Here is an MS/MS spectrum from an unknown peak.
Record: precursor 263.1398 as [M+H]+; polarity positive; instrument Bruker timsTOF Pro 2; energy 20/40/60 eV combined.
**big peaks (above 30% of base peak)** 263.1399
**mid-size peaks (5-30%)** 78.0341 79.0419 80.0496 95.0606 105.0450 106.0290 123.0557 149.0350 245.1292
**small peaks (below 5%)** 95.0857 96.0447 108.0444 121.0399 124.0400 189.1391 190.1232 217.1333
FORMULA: C14H18N2O3
SMILES: OC(=O)C1CCCCCC1NC(=O)c1ccncc1
NAME: 2-(pyridine-4-amido)cycloheptane-1-carboxylic acid
